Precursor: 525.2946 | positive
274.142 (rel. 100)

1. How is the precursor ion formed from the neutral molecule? [2M+Na]+
2. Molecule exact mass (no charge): 251.1521
3. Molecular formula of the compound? C14H21NO3
4. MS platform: Bruker timsTOF Pro 2
5. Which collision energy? stepped 20/40/60 eV
6. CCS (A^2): 229.0
